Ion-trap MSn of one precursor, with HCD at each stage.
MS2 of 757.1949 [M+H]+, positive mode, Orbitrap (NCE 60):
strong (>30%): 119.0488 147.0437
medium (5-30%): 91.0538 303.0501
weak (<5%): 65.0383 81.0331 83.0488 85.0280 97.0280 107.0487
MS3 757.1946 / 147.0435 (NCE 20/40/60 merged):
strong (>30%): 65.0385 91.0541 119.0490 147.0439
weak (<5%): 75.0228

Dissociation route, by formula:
C36H37O18+, minus C27H30O16 gives C9H7O2+
1. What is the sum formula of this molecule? C36H36O18
2. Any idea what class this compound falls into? Phenylpropanoids and polyketides > Flavonoids
3. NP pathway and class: Shikimates and Phenylpropanoids; Flavonoids
4. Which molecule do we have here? Quercetin 3-O-[2''-O-(6'''-O-p-coumaroyl)-b-D-glucopyranosyl]-a-L-rhamnopyranoside
5. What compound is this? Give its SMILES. C1(O)C(OC2C(Oc3c(-c4ccc(O)c(O)c4)oc4cc(O)cc(O)c4c3=O)OC(C)C(O)C2O)OC(COC(=O)C=Cc2ccc(O)cc2)C(O)C1O
6. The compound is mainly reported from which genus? Ginkgo
